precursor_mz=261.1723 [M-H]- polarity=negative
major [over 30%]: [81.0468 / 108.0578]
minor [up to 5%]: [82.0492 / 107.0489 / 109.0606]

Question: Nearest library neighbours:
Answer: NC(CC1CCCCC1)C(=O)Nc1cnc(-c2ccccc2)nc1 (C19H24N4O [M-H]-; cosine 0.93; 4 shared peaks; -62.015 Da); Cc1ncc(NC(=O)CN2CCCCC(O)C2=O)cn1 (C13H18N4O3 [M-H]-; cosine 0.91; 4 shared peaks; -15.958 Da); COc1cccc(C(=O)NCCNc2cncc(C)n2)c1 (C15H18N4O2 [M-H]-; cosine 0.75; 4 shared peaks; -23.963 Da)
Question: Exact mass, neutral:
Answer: 262.1794
Question: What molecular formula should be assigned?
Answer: C14H22N4O
Question: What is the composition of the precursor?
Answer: C14H21N4O-
Question: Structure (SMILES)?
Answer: Cc1ncc(NC(=O)NCC2CCCCCC2)cn1
Question: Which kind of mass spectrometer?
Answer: Bruker timsTOF Pro 2
Question: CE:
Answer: 60 eV
Question: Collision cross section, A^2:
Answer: 172.2
